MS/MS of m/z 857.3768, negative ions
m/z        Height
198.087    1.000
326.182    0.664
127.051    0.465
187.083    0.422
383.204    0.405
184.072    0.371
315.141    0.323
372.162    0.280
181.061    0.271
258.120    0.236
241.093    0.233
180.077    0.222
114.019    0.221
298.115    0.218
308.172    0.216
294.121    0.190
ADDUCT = [M-H]-
NEUTRAL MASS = 858.3832
FORMULA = C33H54N12O15
SMILES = CC(NC(=O)C1CCC(=O)N1)C(=O)NC(CCCCN)C(=O)NC(CO)C(=O)NC(CCC(N)=O)C(=O)NCC(=O)NCC(=O)NC(CO)C(=O)NC(CC(N)=O)C(=O)O
NAME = Nonathymulin
INSTRUMENT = Orbitrap ID-X
COLLISION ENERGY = NCE 45
